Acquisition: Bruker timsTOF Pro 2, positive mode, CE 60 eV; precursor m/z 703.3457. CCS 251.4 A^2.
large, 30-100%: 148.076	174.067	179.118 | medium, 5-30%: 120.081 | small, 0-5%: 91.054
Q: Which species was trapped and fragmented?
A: [2M+H]+
Q: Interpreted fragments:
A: 179.118 C10H15N2O+, 174.067 C9H8N3O+, 148.076 C9H10NO+, 120.081 C8H10N+
Q: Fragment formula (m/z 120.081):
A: C8H10N+
Q: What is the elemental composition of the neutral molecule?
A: C19H21N5O2
Q: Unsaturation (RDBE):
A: 12
Q: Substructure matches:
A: amide; phenol; tertiary amine; benzene ring
Q: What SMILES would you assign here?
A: CNC(=O)c1ccc(CN(C)Cc2c(O)nnn2-c2ccccc2)cc1
Q: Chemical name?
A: 4-({[(4-hydroxy-1-phenyl-1H-1,2,3-triazol-5-yl)methyl](methyl)amino}methyl)-N-methylbenzamide
